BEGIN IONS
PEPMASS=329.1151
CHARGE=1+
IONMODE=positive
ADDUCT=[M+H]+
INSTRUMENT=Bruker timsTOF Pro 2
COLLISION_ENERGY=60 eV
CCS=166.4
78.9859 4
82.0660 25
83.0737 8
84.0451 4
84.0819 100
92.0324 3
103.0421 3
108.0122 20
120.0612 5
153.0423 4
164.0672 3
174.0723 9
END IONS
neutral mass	328.1068
precursor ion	C12H20F3N2O3S+
diagnostic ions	84.0819 = tetrahydropyridinium (piperidine type)
formula	C12H19F3N2O3S
smiles	CS(=O)(=O)N1CCC(C(=O)NC2(C(F)(F)F)CCC2)CC1
